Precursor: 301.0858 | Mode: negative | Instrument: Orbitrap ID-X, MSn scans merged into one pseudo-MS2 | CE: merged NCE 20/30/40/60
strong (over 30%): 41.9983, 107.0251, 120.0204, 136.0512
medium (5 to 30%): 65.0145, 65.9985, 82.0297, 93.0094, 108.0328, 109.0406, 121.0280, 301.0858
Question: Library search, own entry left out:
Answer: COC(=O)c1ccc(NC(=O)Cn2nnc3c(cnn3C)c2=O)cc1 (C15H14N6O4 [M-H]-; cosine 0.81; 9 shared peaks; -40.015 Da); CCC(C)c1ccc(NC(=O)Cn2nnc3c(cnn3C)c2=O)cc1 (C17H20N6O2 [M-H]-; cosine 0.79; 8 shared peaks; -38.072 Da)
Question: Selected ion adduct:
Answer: [M-H]-
Question: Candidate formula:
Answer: C13H11FN6O2
Question: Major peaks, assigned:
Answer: 41.9983 CNO-
Question: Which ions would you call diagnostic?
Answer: 41.9983 = cyanate
Question: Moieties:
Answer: amide; benzene ring; pyrazole; aryl fluoride
Question: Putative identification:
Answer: N-(3-fluorophenyl)-2-{7-methyl-4-oxo-3H,4H,7H-pyrazolo[3,4-d][1,2,3]triazin-3-yl}acetamide
Question: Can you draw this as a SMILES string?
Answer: Cn1ncc2c(=O)n(CC(=O)Nc3cccc(F)c3)nnc21
